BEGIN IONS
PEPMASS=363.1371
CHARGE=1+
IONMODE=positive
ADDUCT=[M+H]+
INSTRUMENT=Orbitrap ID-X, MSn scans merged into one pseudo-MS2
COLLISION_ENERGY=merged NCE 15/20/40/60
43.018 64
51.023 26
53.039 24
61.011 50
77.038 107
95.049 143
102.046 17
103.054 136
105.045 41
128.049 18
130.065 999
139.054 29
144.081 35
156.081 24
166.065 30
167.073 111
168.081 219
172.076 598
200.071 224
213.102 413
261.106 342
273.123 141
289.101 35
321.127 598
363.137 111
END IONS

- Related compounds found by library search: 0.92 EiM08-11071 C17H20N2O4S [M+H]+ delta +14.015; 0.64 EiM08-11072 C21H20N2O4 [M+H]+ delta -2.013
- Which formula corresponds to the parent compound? C18H22N2O4S
- Fragment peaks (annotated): 321.127 C16H21N2O3S+; 273.123 C15H17N2O3+; 261.106 C14H17N2OS+; 213.102 C13H13N2O+; 200.071 C12H10NO2+; 172.076 C11H10NO+; 130.065 C9H8N+; 77.038 C6H5+
- What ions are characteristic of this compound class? 130.065 = indolylmethyl (quinolinium), 77.038 = phenyl
- What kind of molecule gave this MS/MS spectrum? Amino acids, peptides, and analogues
- What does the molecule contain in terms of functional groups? ester, amide, ketone, methoxy, thioether, benzene ring, indole
- Translate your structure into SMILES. COC(=O)C(CCSC)NC(=O)Cn1cc(C(C)=O)c2ccccc21
